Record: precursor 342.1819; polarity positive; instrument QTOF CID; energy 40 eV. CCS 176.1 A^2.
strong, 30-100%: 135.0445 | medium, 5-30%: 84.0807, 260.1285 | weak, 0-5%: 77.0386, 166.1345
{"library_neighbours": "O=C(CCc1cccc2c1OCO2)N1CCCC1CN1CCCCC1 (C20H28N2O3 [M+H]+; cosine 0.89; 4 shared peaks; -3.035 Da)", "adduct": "[M+H]+", "neutral_mass": "341.1739", "formula": "C19H23N3O3", "fragments": "260.1285 C15H18NO3+; 135.0445 C8H7O2+; 84.0807 C5H10N+", "rdbe": "10", "smiles": "c1cc2c(cc1CCC(=O)N1CCCC1Cn1cc(C)cn1)OCO2"}
